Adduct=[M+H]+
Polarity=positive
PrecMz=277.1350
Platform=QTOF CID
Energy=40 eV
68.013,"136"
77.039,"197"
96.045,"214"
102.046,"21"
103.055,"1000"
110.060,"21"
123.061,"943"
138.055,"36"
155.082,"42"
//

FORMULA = C15H17FN2O2
GROUPS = amide, benzene ring, aryl fluoride
SMILES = CCc1noc(C)c1C(=O)NC(C)c1cccc(F)c1
